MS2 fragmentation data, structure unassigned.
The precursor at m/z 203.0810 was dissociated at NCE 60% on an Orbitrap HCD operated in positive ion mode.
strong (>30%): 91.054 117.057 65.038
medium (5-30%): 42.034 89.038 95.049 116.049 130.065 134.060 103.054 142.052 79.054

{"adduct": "[M+H]+", "neutral_mass": "202.0742", "precursor_ion": "C11H11N2O2+", "fragments": "142.052 C9H6N2+, 95.049 C6H7O+, 89.038 C7H5+, 79.054 C6H7+", "formula": "C11H10N2O2", "rdbe": "8", "groups": "carboxylic acid, benzene ring, pyrazole", "smiles": "Cc1ccn(-c2cccc(C(=O)O)c2)n1", "name": "3-(3-methyl-1H-pyrazol-1-yl)benzoic acid"}
